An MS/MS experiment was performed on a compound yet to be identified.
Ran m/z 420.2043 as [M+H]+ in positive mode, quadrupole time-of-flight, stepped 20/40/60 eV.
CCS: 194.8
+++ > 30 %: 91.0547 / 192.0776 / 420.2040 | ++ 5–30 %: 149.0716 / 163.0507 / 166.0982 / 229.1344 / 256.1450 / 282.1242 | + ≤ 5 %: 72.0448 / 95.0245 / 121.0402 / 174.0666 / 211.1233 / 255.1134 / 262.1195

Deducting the [M+H]+ adduct from the precursor gives 420.2043 - 1.0073 = 419.1970 Da.
Within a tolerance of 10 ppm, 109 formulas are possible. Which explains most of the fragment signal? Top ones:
C20H26FN5O4 +0.3 ppm, 100%
C21H30N3O4P -0.9 ppm, 100%
C23H25N5O3 +3.1 ppm, 100%
Parsimony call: C23H25N5O3 (+3.1 ppm, RDBE 14) beats C20H26FN5O4, which covers the fragments equally but needs more heteroatom kinds.
Peak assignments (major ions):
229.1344 C14H17N2O+, loss of C9H9N3O2
192.0776 C9H10N3O2+, loss of C14H16N2O
166.0982 C8H12N3O+, loss of C15H14N2O2
149.0716 C8H9N2O+, loss of C15H17N3O2
91.0547 C7H7+, loss of C16H19N5O3; benzyl/tropylium
Possible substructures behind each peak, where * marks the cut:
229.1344 *C1CCOC1c1ccnn1Cc1ccccc1
192.0776 *C(=O)Nc1cc(C(=O)N(C)C)ccn1
166.0982 *Nc1cc(C(=O)N(C)C)ccn1
149.0716 *c1cc(C(=O)N(C)C)ccn1
What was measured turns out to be CN(C)C(=O)c1ccnc(NC(=O)C2CCOC2c2ccnn2Cc2ccccc2)c1, i.e. C23H25N5O3.
